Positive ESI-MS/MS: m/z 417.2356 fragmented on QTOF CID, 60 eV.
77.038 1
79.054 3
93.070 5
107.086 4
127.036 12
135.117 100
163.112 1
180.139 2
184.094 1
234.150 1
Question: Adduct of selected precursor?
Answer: [M+H]+
Question: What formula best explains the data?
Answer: C24H30F2N2O2
Question: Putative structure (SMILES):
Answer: O=C(CCNC(=O)C12CC3CC(CC(C3)C1)C2)N(Cc1c(F)cccc1F)C1CC1
